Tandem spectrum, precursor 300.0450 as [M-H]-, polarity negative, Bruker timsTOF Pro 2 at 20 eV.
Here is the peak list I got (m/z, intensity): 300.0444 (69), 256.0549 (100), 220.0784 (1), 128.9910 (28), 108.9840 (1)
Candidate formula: C13H13ClFNO4. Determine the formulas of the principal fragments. 256.0549 C12H12ClFNO2-, 128.9910 C6H3ClF-. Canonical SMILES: O=C(NC1(C(=O)O)CCOCC1)c1ccc(Cl)c(F)c1.
